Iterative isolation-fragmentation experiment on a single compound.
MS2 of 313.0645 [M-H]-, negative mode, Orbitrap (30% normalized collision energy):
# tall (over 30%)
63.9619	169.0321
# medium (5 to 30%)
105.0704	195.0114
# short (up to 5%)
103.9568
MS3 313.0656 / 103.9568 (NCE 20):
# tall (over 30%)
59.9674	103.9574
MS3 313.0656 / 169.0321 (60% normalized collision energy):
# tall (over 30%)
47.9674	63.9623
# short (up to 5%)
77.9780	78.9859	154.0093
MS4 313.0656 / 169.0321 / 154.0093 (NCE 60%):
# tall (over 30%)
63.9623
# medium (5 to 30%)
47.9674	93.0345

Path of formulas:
C16H13N2O3S-, minus C14H13N2 gives C2O3S-
C16H13N2O3S-, minus C8H4N2O gives C8H9O2S-, minus CH3 gives C7H6O2S-
FORMULA	C16H14N2O3S
SMILES	c1(NC(=O)CS(=O)(=O)Cc2ccccc2)ccc(C#N)cc1
NAME	2-(benzylsulfonyl)-N-(4-cyanophenyl)acetamide
